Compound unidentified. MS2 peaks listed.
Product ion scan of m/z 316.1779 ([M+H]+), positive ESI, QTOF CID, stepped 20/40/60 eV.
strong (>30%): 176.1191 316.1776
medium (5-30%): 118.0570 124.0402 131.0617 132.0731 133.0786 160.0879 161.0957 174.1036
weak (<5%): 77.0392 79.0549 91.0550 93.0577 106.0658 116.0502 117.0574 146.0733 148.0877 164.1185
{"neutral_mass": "315.1695", "precursor_ion": "C16H22N5O2+", "fragments": "176.1191 C10H14N3+, 174.1036 C10H12N3+, 160.0879 C9H10N3+, 133.0786 C8H9N2+, 131.0617 C8H7N2+", "formula": "C16H21N5O2", "rdbe": "9", "groups": "amide, aniline nitrogen, pyrrolidine", "name": "6-[1-(5-ethyl-1,3-oxazole-4-carbonyl)pyrrolidin-2-yl]-N,N-dimethylpyridazin-3-amine", "smiles": "CCc1ocnc1C(=O)N1CCCC1c1ccc(N(C)C)nn1"}
